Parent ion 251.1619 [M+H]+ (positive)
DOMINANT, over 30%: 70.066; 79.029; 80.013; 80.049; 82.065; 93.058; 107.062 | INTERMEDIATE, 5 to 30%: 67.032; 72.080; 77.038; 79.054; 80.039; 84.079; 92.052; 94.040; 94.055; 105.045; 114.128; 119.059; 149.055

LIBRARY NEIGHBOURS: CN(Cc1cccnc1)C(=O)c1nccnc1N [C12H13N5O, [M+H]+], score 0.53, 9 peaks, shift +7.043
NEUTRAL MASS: 250.1542
CANDIDATE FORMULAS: C11H18N6O (+1.7 ppm), C9H23N4O2P (-5.0 ppm), C13H24F2S (-8.2 ppm), C13H27ClS (+9.7 ppm); 11 CHNOPSFCl formulas within 10 ppm
FORMULA: C11H18N6O
PRECURSOR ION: C11H19N6O+
FRAGMENTS: 82.065 C5H8N+; 80.049 C5H6N+; 70.066 C4H8N+
SMILES: N(CCC)(CC(C)(C)O)c1ccc2nnnn2n1
INSTRUMENT: Bruker timsTOF Pro 2
COLLISION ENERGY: 60 eV
CCS: 159.1
